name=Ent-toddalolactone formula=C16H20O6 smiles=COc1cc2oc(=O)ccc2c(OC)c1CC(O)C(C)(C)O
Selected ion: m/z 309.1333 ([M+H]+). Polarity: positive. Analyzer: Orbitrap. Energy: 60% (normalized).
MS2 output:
MZ = 161.0596 175.0389 177.0546 191.0702 193.0494 205.0495 206.0575 207.0652 219.0651 220.0732 235.0601
INTENSITY = 13.2 14.7 27.5 27.7 23.7 100.0 13.7 14.5 41.5 9.7 63.0
ann = [C10H9O2+] [C10H7O3+] [C10H9O3+] [C11H11O3+] [C10H9O4+] [C11H9O4+] [C11H10O4+] [C11H11O4+] [C12H11O4+] [C12H12O4+] [C12H11O5+]
